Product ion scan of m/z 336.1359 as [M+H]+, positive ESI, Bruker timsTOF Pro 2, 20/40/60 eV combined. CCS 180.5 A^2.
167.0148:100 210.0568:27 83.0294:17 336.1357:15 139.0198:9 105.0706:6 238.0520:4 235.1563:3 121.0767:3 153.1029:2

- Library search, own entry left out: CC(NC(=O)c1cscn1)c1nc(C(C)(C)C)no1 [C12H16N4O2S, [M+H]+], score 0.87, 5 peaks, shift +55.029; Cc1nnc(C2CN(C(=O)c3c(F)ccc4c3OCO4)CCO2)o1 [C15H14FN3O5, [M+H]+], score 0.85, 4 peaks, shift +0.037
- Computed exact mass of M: 335.1281
- Anyone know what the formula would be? C16H18FN3O4
- Proposed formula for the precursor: C16H19FN3O4+
- Fragment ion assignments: 210.0568 C10H9FNO3+, 167.0148 C8H4FO3+, 139.0198 C7H4FO2+
- What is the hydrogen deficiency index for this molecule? 9
- What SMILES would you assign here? CC(NC(=O)c1ccc(C(=O)O)cc1F)c1nc(C(C)(C)C)no1
